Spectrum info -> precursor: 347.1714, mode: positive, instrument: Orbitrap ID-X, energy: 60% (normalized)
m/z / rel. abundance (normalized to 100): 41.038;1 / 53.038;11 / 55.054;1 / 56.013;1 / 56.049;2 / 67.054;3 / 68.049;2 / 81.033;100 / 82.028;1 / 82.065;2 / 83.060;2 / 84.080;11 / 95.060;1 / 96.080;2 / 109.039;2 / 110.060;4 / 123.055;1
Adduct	[M+H]+
Formula	C17H22N4O4
Name	3-[(3-CYCLOPROPYL-1,2,4-OXADIAZOL-5-YL)METHOXY]-N-[(FURAN-2-YL)METHYL]PIPERIDINE-1-CARBOXAMIDE
Smiles	O=C(NCc1ccco1)N1CCCC(OCc2nc(C3CC3)no2)C1
